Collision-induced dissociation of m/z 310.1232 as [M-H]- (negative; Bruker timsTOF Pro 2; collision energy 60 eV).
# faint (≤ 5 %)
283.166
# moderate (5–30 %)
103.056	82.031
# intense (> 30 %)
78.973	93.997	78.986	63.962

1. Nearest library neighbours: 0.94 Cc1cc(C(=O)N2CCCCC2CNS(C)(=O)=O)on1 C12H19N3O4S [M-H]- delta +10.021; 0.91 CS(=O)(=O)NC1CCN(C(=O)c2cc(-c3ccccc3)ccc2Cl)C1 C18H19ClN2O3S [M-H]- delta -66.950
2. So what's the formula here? C14H21N3O3S
3. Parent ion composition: C14H20N3O3S-
4. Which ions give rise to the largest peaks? 103.056 C8H7-, 93.997 CH4NO2S-, 78.986 CH3O2S-, 78.973 HNO2S-, 63.962 O2S-
5. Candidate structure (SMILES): CS(=O)(=O)NC1CCN(C(=O)C(N)Cc2ccccc2)C1
